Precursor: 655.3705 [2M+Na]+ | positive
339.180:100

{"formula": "C17H24N4O2", "rdbe": "8", "instrument": "Bruker timsTOF Pro 2", "collision_energy": "40 eV", "ccs": "264.2"}
